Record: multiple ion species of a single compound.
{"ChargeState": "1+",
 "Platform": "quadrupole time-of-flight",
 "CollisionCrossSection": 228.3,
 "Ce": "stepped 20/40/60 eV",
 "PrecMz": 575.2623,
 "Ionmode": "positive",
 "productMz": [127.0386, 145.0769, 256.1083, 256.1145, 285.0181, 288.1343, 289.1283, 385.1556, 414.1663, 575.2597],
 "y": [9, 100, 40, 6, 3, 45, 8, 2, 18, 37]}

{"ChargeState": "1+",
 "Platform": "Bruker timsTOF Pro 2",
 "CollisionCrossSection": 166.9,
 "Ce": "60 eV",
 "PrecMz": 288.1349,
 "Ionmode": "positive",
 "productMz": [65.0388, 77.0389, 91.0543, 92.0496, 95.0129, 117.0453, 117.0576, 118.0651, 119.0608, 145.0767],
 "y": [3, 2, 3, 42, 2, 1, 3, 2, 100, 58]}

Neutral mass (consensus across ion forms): 287.1275 from 575.2623 as [2M+H]+; 287.1276 from 288.1349 as [M+H]+
{"formula": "C15H17N3O3", "fragments": "from the [2M+H]+ precursor, 288.1343 C15H18N3O3+; 256.1083 C14H14N3O2+; 145.0769 C9H9N2+; 127.0386 C6H7O3+", "smiles": "C1(C(=O)NCc2cn3cccc(C)c3n2)(C(=O)OC)CC1", "name": "methyl 1-[({8-methylimidazo[1,2-a]pyridin-2-yl}methyl)carbamoyl]cyclopropane-1-carboxylate"}
